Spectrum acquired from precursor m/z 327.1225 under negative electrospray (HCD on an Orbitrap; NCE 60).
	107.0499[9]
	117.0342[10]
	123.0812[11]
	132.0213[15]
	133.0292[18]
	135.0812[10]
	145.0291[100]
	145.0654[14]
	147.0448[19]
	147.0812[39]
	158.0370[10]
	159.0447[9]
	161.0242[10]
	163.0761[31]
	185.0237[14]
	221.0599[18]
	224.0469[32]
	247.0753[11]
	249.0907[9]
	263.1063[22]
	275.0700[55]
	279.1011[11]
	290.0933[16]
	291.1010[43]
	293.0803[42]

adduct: [M-H]-
formula: C19H20O5
fragments: 293.0803 C18H13O4-; 291.1010 C19H15O3-; 275.0700 C18H11O3-; 263.1063 C18H15O2-; 224.0469 C14H8O3-; 163.0761 C10H11O2-; 147.0812 C10H11O-; 145.0291 C9H5O2-
